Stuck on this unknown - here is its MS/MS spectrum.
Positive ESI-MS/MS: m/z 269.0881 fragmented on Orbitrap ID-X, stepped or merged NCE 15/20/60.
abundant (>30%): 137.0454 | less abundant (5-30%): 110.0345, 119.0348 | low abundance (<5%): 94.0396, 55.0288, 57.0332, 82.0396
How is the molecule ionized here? [M+H]+
Theoretical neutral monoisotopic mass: 268.0808
Looking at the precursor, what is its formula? C10H13N4O5+
Identify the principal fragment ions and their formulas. 137.0454 C5H5N4O+; 119.0348 C5H3N4+
Label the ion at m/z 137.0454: C5H5N4O+
Losses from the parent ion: C5H8O4 (an anhydropentose) to 137.0454
Identify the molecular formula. C10H12N4O5
In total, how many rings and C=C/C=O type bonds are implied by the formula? 7
Chemotaxonomic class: Nucleosides, nucleotides, and analogues > Purine nucleosides
To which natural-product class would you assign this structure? Carbohydrates / Nucleosides
Annotated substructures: alcohol; imidazole; pyrimidine
Putative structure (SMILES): O=c1nc[nH]c2c1ncn2C1OC(CO)C(O)C1O
Can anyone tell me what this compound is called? inosine
Producer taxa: Homo sapiens, Fritillaria thunbergii, Escherichia coli and others
